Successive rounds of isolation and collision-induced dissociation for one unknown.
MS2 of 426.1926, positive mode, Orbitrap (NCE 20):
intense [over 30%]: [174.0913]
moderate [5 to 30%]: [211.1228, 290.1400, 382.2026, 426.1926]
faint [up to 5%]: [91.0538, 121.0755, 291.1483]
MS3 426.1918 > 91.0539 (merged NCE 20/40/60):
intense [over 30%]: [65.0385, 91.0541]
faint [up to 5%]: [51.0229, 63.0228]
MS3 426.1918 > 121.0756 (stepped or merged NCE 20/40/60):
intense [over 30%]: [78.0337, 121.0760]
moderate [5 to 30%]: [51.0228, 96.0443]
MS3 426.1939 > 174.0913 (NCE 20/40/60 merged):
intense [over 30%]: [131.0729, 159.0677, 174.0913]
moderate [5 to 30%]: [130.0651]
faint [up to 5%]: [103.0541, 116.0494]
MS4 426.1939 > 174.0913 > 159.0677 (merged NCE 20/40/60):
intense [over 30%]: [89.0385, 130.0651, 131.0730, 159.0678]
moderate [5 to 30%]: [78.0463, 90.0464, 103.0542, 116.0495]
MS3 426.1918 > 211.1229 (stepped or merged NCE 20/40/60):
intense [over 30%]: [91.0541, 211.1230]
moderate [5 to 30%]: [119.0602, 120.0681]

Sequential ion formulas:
C24H29ClN3O2+ -(C17H22ClN3O2)-> C7H7+
C24H29ClN3O2+ -(C17H20ClNO2)-> C7H9N2+
C24H29ClN3O2+ -(C13H17ClN2O)-> C11H12NO+ -(CH3)-> C10H9NO+
C24H29ClN3O2+ -(C10H14ClNO2)-> C14H15N2+
Which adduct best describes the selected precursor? [M+H]+. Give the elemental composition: C24H28ClN3O2. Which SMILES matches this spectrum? COc1ccc2c(c1)c(CN1CCC(C(=O)NCc3ccccc3Cl)CC1)cn2C. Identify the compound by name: N-[(2-CHLOROPHENYL)METHYL]-1-[(5-METHOXY-1-METHYL-1H-INDOL-3-YL)METHYL]PIPERIDINE-4-CARBOXAMIDE.
